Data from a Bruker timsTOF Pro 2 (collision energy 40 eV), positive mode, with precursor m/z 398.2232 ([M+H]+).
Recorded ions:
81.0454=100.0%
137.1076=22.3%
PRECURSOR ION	C18H32N5O3S+
FORMULA	C18H31N5O3S
RDBE	6
SMILES	CC(C)(C)n1cc(CN2CCN(CC(=O)NC3CCS(=O)(=O)C3)CC2)cn1
